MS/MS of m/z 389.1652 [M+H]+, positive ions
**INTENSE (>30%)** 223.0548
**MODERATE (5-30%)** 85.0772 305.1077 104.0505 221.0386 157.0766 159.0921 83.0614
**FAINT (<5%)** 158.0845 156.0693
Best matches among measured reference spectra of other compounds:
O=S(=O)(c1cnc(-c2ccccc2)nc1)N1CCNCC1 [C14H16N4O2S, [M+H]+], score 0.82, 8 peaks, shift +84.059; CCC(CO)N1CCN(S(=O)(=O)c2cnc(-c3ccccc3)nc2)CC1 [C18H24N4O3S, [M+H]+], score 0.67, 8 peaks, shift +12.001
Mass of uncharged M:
388.1569
Possible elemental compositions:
C13H30Cl2N6OS (+0.1 ppm), C19H24N4O3S (+2.6 ppm), C14H29ClN2O8 (-8.6 ppm), C13H29FN4O4S2 (-9.0 ppm); 112 CHNOPSFCl formulas within 10 ppm
Write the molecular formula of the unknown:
C19H24N4O3S
Precursor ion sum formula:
C19H25N4O3S+
SMILES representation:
CC(C)(C)C(=O)N1CCN(S(=O)(=O)c2cnc(-c3ccccc3)nc2)CC1
Instrument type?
Bruker timsTOF Pro 2
Which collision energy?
40 eV
Collision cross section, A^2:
187.5
